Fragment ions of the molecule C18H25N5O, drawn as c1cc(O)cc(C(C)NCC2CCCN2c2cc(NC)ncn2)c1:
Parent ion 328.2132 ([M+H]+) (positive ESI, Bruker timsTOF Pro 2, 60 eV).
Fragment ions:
S [above 30% of base peak]: 77.0389 [C6H5+], 81.0450 [C4H5N2+], 103.0545 [C8H7+], 121.0650 [C8H9O+], 163.0980 [C8H11N4+], 191.1296 [C10H15N4+]
M [5-30%]: 84.0808 [C5H10N+], 91.0544 [C7H7+], 93.0702 [C7H9+], 108.0559 [C5H6N3+], 137.0827 [C6H9N4+], 138.0475, 147.0919 [C9H11N2+], 149.0823 [C7H9N4+], 149.0951 [C10H13O+], 150.0915 [C9H12NO+], 164.1183 [C9H14N3+]
W [below 5%]: 83.0605, 95.0606 [C5H7N2+]
